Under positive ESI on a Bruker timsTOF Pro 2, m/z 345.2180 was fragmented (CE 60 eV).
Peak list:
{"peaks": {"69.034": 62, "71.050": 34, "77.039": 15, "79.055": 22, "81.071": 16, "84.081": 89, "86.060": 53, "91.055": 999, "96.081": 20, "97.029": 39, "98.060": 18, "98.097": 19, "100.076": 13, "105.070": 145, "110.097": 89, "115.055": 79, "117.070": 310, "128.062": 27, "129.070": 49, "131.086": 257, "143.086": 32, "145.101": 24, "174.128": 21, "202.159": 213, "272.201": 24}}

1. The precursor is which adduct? [M+H]+
2. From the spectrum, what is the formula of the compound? C20H28N2O3
3. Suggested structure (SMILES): NC(=O)C1CCC(C(=O)N2CCCCC2CCCc2ccccc2)O1
